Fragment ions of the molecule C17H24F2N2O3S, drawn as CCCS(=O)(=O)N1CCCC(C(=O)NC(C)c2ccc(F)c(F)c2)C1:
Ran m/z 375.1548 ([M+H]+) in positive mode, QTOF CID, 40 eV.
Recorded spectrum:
218.0852 3 C9H16NO3S+
192.0869 4
190.0902 52 C8H16NO2S+
148.0429 7 C5H10NO2S+
141.0516 100 C8H7F2+
136.0432 28 C4H10NO2S+
126.1280 4
121.0452 9 C8H6F+
101.0390 7 C8H5+
91.0548 2 C7H7+
84.0809 33 C5H10N+
83.0730 2 C5H9N+
